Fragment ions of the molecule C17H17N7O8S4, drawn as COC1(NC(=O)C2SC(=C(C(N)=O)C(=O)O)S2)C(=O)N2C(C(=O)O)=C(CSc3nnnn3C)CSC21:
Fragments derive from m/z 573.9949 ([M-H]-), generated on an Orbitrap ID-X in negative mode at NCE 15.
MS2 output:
mass 115.0079 | I 22 | id C2H3N4S-
mass 174.9396 | I 69
mass 175.9474 | I 100 | id C4H2NO3S2-
mass 267.0071 | I 23
mass 300.9585 | I 98
mass 381.9623 | I 21
mass 385.9935 | I 45
mass 413.9886 | I 56
